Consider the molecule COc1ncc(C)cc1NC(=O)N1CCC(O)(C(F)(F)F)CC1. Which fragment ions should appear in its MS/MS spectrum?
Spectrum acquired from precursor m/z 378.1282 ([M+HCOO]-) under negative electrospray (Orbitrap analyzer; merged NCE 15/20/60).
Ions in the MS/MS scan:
41.9982:14 CNO-
44.9979:22
68.9953:21 CF3-
69.0341:4 C4H5O-
98.0612:5 C5H8NO-
122.0480:35 C6H6N2O-
137.0716:12 C7H9N2O-
168.0643:7 C6H9F3NO-
180.0781:4 C8H10N3O2-
262.1199:62 C13H16N3O3-
332.1230:100 C14H17F3N3O3-
